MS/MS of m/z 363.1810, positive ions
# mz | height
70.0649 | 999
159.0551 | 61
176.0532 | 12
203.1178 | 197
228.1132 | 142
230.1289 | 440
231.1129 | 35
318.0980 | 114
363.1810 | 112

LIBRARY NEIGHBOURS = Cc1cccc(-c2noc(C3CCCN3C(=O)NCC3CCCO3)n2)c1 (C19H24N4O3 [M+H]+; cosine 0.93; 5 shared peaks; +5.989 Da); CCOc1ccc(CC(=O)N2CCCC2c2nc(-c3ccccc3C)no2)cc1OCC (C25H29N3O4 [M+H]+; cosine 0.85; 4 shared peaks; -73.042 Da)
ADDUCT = [M+H]+
FORMULA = C21H22N4O2
SMILES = Cc1ccc(NC(=O)N2CCCC2c2nc(-c3ccccc3C)no2)cc1
INSTRUMENT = Orbitrap ID-X
COLLISION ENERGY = NCE 15
